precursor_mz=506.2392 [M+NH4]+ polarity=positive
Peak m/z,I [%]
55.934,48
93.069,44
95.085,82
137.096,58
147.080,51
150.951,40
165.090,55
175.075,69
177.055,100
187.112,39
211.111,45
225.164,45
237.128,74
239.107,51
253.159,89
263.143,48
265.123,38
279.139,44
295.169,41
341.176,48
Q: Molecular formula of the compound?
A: C26H32O9
Q: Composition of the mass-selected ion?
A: C26H36NO9+
Q: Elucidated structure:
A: C=C1CC2(O)C3(C)CCC(=O)C(C)(C)C3=C(O)C(=O)C2(C)C2C(=O)OC(C)(C(=O)OC)C(=O)C12C
Q: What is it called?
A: Terretonin
Q: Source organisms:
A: Aspergillus terreus
Q: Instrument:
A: Orbitrap ID-X
Q: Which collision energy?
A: 60% (normalized)
